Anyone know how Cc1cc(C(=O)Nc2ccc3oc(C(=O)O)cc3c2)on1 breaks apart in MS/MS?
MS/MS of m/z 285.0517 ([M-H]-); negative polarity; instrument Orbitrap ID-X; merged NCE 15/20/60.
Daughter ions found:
SMALL PEAKS, up to 5%: m/z 41.0028	102.0344 [C7H4N-]	155.0372	202.0139 [C10H4NO4-]
MID-SIZE PEAKS, 5 to 30%: m/z 115.0184 [C8H3O-]	131.0371 [C8H5NO-]	132.0450 [C8H6NO-]	200.0347	226.0379 [C12H6N2O3-]	285.0513 [C14H9N2O5-]
BIG PEAKS, over 30%: m/z 41.9981 [CNO-]	158.0242 [C9H4NO2-]	241.0612 [C13H9N2O3-]
